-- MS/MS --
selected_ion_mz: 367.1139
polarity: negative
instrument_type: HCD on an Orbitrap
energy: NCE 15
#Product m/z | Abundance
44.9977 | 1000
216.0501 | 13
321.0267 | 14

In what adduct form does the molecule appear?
[M+HCOO]-
Neutral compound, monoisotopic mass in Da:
322.1154
Which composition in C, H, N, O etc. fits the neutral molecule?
C14H13F3N6
Compound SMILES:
CN(CCc1ccncc1)c1ccc2nnc(C(F)(F)F)n2n1
